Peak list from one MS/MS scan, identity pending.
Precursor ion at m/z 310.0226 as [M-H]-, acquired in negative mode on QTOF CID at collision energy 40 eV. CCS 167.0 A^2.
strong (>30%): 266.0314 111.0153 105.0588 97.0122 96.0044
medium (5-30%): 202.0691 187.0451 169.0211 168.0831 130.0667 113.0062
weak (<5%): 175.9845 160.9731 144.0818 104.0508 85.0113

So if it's [M-H]-, the molecule itself is 310.0226 + 1.0073 = 311.0299 Da.
With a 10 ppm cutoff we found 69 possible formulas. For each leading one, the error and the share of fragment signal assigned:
C10H14FNO5S2 +0.4 ppm, 100%
C12H11FN3O2PS +1.7 ppm, 100%
C9H12F2N3O3PS -2.0 ppm, 100%
C13H13NO4S2 +4.1 ppm, 100%
Rather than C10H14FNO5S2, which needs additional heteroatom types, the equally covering C13H13NO4S2 is selected (+4.1 ppm, RDBE 8).
MS2 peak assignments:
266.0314 C12H12NO2S2-, loss of carbon dioxide (CO2)
169.0211 C7H7NO2S-, loss of C6H5O2S
105.0588 C7H7N-, loss of C6H5O4S2
97.0122 C5H5S-, loss of C8H7NO4S
96.0044 C5H4S-, loss of C8H8NO4S
Interpreted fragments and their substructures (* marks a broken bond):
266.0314 *c1cc(C)ccc1NS(=O)(=O)c1ccc(C)s1
169.0211 *c1cc(C)ccc1NS(*)(=O)=O
105.0588 *Nc1ccc(C)cc1*
97.0122 *c1ccc(C)s1
Name: 5-methyl-2-(5-methylthiophene-2-sulfonamido)benzoic acid; Formula: C13H13NO4S2; SMILES: c1cc(NS(=O)(=O)c2ccc(C)s2)c(C(=O)O)cc1C
